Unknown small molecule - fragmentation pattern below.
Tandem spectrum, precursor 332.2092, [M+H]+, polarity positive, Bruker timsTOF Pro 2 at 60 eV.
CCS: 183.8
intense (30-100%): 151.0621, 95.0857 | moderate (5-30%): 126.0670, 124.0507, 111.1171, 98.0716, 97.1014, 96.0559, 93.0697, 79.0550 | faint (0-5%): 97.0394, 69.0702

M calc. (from [M+H]+): 332.2092 - 1.0073 = 331.2019 Da
16 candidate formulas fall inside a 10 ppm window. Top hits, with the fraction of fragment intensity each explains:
C14H26FN5O3 -0.1 ppm, 100%
C15H30N3O3P -1.7 ppm, 100%
C16H30ClN3O2 -2.2 ppm, 97%
C17H25N5O2 +3.3 ppm, 100%
Equal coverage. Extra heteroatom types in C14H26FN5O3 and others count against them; C17H25N5O2 stands (+3.3 ppm, RDBE 8).
Peak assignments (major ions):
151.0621 C6H7N4O+, loss of C11H19NO
111.1171 C8H15+, loss of C9H11N5O2
97.1014 C7H13+, loss of C10H13N5O2
95.0857 C7H11+, loss of C10H15N5O2
93.0697 C7H9+, loss of C10H17N5O2
79.0550 C6H7+, loss of C11H19N5O2
69.0702 C5H9+, loss of C12H17N5O2
The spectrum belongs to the C17H25N5O2 compound C1(C)CCCCC1CC(=O)N(C)Cc1nnc2c(=O)n(C)ccn12.
